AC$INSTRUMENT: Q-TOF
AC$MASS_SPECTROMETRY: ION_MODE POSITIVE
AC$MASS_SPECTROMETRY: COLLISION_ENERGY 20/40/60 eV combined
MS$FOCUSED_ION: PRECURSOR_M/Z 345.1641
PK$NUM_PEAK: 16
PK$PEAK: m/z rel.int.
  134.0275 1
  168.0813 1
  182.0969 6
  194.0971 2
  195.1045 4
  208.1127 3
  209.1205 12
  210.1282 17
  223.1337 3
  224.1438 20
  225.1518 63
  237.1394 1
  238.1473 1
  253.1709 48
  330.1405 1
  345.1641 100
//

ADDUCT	[M+H]+
NEUTRAL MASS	344.1558
PRECURSOR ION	C19H25N2O2S+
FRAGMENTS	253.1709 C17H21N2+, 225.1518 C16H19N+, 224.1438 C16H18N+, 210.1282 C15H16N+, 209.1205 C15H15N+, 208.1127 C15H14N+, 195.1045 C14H13N+
FORMULA	C19H24N2O2S
RDBE	9
GROUPS	sulfonamide, benzene ring, pyridine
SMILES	CC(C)(C)c1cccc(-c2cccc(CN3CCCS3(=O)=O)c2)n1
